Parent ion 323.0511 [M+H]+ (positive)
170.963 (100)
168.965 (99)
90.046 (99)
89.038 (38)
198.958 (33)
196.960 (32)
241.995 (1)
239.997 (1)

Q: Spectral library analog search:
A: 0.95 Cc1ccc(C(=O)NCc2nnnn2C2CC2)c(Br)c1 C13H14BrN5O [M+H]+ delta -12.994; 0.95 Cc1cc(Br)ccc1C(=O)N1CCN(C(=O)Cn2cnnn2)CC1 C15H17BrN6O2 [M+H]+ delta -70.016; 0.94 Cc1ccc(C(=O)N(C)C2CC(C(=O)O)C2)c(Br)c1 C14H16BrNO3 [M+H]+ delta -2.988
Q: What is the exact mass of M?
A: 322.0429
Q: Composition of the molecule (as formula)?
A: C13H15BrN4O
Q: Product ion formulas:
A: 196.960 C8H6BrO+, 168.965 C7H6Br+, 90.046 C7H6+, 89.038 C7H5+
Q: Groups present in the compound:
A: amide, benzene ring, aryl bromide
Q: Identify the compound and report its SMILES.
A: Cc1cc(Br)cc(C(=O)NCCn2cnnc2C)c1
Q: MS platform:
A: Bruker timsTOF Pro 2
Q: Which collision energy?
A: 60 eV
Q: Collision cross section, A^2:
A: 170.4
